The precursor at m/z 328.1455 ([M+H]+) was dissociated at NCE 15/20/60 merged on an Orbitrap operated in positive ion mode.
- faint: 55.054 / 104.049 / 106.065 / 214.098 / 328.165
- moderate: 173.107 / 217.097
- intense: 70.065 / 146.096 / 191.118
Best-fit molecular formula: C18H18FN3O2. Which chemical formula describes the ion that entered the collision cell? C18H19FN3O2+. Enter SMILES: O=C(Nc1cccc(F)c1)NC1CCCN(c2ccccc2)C1=O.
